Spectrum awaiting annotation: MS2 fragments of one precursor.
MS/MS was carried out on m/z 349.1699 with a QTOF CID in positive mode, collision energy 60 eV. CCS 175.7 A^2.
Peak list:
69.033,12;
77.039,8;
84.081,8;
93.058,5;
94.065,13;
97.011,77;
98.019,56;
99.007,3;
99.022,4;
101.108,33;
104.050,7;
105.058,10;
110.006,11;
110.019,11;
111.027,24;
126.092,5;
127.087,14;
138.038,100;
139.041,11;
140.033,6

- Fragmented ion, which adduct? [M+H]+
- Formula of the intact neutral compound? C17H24N4O2S
- What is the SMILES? O=C(NCc1nc(C2CC2)cs1)N1CCCN(C(=O)C2CC2)CC1
- Name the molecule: 4-cyclopropanecarbonyl-N-[(4-cyclopropyl-1,3-thiazol-2-yl)methyl]-1,4-diazepane-1-carboxamide
